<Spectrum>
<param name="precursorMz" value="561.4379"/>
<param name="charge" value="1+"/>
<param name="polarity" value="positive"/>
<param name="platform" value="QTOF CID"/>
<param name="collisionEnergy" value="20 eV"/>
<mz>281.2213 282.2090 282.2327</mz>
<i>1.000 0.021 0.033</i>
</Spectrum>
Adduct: [2M+H]+
Neutral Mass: 280.2151
Formula: C16H28N2O2
Fragments: 281.2213 C16H29N2O2+
